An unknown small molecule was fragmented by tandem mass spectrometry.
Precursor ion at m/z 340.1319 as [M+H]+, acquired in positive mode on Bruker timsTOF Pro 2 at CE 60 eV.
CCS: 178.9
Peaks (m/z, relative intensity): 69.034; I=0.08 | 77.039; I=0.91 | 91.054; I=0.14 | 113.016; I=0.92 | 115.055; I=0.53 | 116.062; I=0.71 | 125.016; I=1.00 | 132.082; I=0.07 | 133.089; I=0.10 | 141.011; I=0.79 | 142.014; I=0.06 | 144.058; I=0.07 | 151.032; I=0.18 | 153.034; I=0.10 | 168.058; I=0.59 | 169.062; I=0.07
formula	C17H22ClNO4
smiles	CCC1OCCC1C(=O)NC(CC)(C(=O)O)c1ccc(Cl)cc1
name	rac-2-(4-chlorophenyl)-2-{[(2R,3S)-2-ethyloxolan-3-yl]formamido}butanoic acid
